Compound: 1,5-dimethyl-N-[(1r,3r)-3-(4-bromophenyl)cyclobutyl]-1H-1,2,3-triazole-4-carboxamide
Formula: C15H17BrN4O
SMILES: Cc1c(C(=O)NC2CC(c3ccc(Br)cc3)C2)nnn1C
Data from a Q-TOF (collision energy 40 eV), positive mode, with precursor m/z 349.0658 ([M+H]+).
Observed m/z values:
98.0610	2%
111.0921	3%
115.0549	21%
124.0514	6%
127.0549	4%
128.0624	12%
129.0704	62%
130.0782	100%
168.9647	3%
Collision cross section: 185.4
